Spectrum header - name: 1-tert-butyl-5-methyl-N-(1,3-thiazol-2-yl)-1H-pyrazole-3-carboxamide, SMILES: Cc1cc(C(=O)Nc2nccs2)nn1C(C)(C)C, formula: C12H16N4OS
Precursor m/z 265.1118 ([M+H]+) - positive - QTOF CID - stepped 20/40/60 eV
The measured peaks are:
[109.040, 100] C5H5N2O+; [209.050, 69] C8H9N4OS+; [101.018, 22] C3H5N2S+; [265.112, 8] C12H17N4OS+; [191.040, 5] C8H7N4S+; [165.103, 3] C9H13N2O+
CCS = 161.4
